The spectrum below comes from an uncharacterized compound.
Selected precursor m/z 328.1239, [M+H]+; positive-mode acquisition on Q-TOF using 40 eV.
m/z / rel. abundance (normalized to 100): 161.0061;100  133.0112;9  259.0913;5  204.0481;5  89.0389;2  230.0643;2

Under [M+H]+, neutral M equals 328.1239 - 1.0073 = 327.1166 Da.
Of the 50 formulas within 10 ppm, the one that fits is C16H17N5OS (+3.8 ppm, RDBE 11).
Key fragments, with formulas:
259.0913 C14H15N2OS+, loss of C2H3N3
204.0481 C11H10NOS+, loss of C5H8N4
161.0061 C9H5OS+, loss of C7H13N5
133.0112 C8H5S+, loss of C8H13N5O
Fragments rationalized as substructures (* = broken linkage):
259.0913 *CN1CCN(C(=O)c2cc3ccccc3s2)CC1
161.0061 *C(=O)c1cc2ccccc2s1
133.0112 *c1cc2ccccc2s1
Final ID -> n1c[nH]nc1CN1CCN(C(=O)c2cc3ccccc3s2)CC1 | C16H17N5OS
